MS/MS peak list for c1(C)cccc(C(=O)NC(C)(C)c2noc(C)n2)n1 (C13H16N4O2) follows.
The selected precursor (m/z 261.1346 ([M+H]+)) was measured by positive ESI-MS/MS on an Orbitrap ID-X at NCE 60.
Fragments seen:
43.0177 8 / 43.0290 11 / 65.0383 13 / 83.0601 2 / 92.0492 29 / 110.0597 100 / 119.0601 3 / 138.0547 5
